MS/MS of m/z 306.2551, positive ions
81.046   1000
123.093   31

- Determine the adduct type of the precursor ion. [M+H]+
- What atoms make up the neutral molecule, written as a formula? C18H31N3O
- Peak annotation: 123.093 C7H11N2+; 81.046 C4H5N2+
- Ring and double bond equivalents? 5
- What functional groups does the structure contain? alcohol; tertiary amine; pyrrolidine; pyrazole
- Which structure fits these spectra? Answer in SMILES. c1cc(CN2CCCC2C2CCCCC2(C)O)n(C(C)C)n1
- Which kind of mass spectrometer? Bruker timsTOF Pro 2
- Collision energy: 60 eV
